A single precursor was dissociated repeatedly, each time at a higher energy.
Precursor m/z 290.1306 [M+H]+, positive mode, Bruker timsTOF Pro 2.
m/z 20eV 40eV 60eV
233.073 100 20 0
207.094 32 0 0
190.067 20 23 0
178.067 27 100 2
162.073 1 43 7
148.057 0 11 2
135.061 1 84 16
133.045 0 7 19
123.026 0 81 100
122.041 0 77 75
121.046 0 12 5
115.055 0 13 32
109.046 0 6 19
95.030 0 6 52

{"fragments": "233.073 C12H10FN2O2+; 207.094 C11H12FN2O+; 190.067 C11H9FNO+; 178.067 C10H9FNO+; 162.073 C10H9FN+; 148.057 C9H7FN+; 109.046 C7H6F+; 95.030 C6H4F+", "formula": "C15H16FN3O2", "smiles": "C1(NC(=O)NCCc2coc(-c3ccc(F)cc3)n2)CC1", "name": "3-cyclopropyl-1-{2-[2-(4-fluorophenyl)-1,3-oxazol-4-yl]ethyl}urea"}
